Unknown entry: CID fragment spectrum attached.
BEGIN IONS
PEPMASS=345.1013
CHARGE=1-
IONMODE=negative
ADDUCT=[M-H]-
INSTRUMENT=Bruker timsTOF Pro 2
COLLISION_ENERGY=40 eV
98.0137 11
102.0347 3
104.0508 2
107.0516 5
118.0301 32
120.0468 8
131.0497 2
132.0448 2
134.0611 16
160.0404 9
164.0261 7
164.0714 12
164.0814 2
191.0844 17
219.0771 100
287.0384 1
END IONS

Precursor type [M-H]-; M(neutral) = 345.1013 + 1.0073 = 346.1086 Da.
88 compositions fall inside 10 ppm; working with C18H19ClN2O3 (+0.5 ppm; RDBE 10).
Fragment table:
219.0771 C11H11N2O3-, loss of C7H7Cl
164.0714 C9H10NO2-, loss of C9H8ClNO
164.0261 C9H7ClN-, loss of C9H11NO3
160.0404 C9H6NO2-, loss of C9H12ClNO
134.0611 C8H8NO-, loss of C10H10ClNO2
120.0468 C7H6NO-, loss of C11H12ClNO2
118.0301 C7H4NO-, loss of C11H14ClNO2
107.0516 C7H7O-, loss of C11H11ClN2O2
98.0137 C3H2N2O2-, loss of C15H16ClO
Give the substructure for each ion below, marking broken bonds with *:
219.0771 *C(=O)NCC(=O)NCc1ccc(OC)cc1
164.0714 *C(=O)NCc1ccc(OC)cc1
160.0404 *CC(=O)NCc1ccc(O*)cc1
134.0611 *NCc1ccc(OC)cc1
The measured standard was 2-[(2-chloro-4-methylphenyl)formamido]-N-[(4-methoxyphenyl)methyl]acetamide (C18H19ClN2O3), SMILES COc1ccc(CNC(=O)CNC(=O)c2ccc(C)cc2Cl)cc1.
